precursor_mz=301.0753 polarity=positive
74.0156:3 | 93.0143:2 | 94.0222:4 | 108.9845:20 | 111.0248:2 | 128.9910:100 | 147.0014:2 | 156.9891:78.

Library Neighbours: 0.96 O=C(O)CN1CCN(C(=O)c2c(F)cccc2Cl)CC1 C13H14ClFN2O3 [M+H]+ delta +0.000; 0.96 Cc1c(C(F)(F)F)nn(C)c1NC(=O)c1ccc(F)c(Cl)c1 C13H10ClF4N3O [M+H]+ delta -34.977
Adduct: [M+H]+
Neutral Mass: 300.0677
Candidate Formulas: C13H14ClFN2O3 (+1.1 ppm), C22H8N2 (-2.4 ppm), C13H17ClN2O2S (-6.3 ppm); 51 CHNOPSFCl formulas within 10 ppm
Formula: C13H14ClFN2O3
Fragments: 128.9910 C6H3ClF+, 94.0222 C6H3F+, 74.0156 C6H2+
Groups: amide; alcohol; benzene ring; piperidine; aryl fluoride; aryl chloride
Smiles: NC(=O)C1(O)CCCN(C(=O)c2ccc(F)cc2Cl)C1
Instrument: Bruker timsTOF Pro 2
Collision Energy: 60 eV
Ccs: 159.3
